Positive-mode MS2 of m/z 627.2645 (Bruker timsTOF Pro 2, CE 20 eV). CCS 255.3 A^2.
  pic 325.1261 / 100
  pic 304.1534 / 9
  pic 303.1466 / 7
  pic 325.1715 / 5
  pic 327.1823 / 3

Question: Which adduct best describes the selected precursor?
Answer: [2M+Na]+
Question: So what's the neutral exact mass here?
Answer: 302.1379
Question: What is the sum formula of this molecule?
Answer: C15H18N4O3
Question: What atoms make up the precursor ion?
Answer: C30H36N8NaO6+
